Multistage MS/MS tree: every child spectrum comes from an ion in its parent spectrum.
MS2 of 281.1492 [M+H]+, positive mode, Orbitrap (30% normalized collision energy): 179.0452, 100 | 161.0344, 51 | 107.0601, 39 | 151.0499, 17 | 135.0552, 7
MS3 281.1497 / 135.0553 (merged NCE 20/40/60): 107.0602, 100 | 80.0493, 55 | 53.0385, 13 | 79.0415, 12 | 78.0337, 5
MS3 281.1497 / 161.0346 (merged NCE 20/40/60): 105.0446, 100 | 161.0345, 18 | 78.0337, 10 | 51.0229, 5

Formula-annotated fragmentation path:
C14H21N2O4+, minus C7H14O3 gives C7H7N2O+
C14H21N2O4+, minus C6H16O2 gives C8H5N2O2+
State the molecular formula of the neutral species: C14H20N2O4
Can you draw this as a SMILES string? CCOC(=O)C(NC(=O)OC(C)(C)C)c1ccncc1
